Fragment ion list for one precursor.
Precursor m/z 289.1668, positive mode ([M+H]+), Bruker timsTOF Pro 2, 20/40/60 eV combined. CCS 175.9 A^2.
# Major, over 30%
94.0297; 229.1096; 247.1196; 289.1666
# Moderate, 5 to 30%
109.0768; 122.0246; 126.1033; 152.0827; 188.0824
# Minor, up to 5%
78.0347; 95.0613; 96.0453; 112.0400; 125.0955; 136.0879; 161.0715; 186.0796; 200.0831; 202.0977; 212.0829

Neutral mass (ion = [M+H]+): 289.1668 - 1.0073 = 288.1595 Da.
Accurate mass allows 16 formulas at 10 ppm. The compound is C15H20N4O2 (+3.1 ppm, 8 rings plus double bonds).
Fragment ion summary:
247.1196 C12H15N4O2+, loss of propene (C3H6)
229.1096 C12H13N4O+, loss of C3H8O
152.0827 C7H10N3O+, loss of C8H11NO
136.0879 C7H10N3+, loss of C8H11NO2
126.1033 C6H12N3+, loss of C9H9NO2
122.0246 C6H4NO2+, loss of C9H17N3
109.0768 C6H9N2+, loss of C9H12N2O2
96.0453 C5H6NO+, loss of C10H15N3O
94.0297 C5H4NO+, loss of C10H17N3O
Conclusion: 6-(propan-2-yloxy)-N-(1,3,5-trimethyl-1H-pyrazol-4-yl)pyridine-2-carboxamide, C15H20N4O2, Cc1nn(C)c(C)c1NC(=O)c1cccc(OC(C)C)n1.
